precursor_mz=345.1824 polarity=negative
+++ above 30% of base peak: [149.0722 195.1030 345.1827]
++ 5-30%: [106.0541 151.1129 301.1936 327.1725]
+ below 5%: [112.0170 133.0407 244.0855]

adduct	[M-H]-
candidate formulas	C19H26N2O4 (+1.2 ppm), C17H28F2N2OS (+1.8 ppm), C9H28Cl2N10 (+6.2 ppm), C11H27FN4O7 (+9.5 ppm); 39 CHNOPSFCl formulas within 10 ppm
formula	C19H26N2O4
fragments	195.1030 C11H15O3-, 149.0722 C8H9N2O-, 106.0541 C6H6N2-
smiles	CC(=O)Nc1ccc(NC(=O)C(C)(CC(=O)O)C2CCCCC2)cc1
instrument	Bruker timsTOF Pro 2
collision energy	20/40/60 eV combined
ccs	190.1
